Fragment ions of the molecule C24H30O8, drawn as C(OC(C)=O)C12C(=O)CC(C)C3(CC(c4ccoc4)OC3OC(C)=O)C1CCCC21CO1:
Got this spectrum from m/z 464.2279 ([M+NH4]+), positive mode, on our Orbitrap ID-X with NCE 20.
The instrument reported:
strong [above 30% of base peak]: 297.1489,327.1593
medium [5-30%]: 145.0648,163.0754,281.1540,299.1648,309.1488,315.1595
